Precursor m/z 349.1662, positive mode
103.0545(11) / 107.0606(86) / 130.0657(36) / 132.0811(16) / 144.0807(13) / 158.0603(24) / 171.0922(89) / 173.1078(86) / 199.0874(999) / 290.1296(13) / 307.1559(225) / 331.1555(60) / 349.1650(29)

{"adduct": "[M+H]+", "candidate_formulas": "C20H20N4O2 (+0.9 ppm), C10H27ClFN6O2P (-4.7 ppm), C14H22F2N4O4 (-5.7 ppm), C18H19F3N4 (+7.9 ppm); 62 CHNOPSFCl formulas within 10 ppm", "formula": "C20H20N4O2", "smiles": "CC(=O)Nc1ccc(NC(=O)c2ccc(-n3nc(C)cc3C)cc2)cc1", "instrument": "Bruker timsTOF Pro 2", "collision_energy": "40 eV", "ccs": "178.2"}
